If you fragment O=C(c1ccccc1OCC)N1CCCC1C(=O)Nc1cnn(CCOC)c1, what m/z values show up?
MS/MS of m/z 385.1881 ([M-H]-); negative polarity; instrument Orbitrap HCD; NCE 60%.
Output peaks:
strong (>30%): 108.0198 [C4H2N3O-] 144.0448 [C9H6NO-] 237.1349 [C11H17N4O2-]
medium (5-30%): 41.9981 [CNO-] 67.0184 [C4H3O-] 93.0340 [C6H5O-] 114.0555 162.0553 [C9H8NO2-]
